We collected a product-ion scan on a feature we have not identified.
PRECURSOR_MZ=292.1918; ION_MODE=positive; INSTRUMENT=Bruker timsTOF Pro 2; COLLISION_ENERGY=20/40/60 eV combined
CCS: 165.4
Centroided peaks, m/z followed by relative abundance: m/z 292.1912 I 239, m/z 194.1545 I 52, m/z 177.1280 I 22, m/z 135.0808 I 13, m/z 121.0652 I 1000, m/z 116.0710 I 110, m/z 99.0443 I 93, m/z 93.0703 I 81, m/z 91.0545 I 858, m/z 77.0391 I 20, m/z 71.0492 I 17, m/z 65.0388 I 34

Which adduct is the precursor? [M+H]+. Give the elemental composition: C17H25NO3. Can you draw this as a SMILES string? COc1ccccc1CC(NC(=O)C1CCOC1)C(C)C.
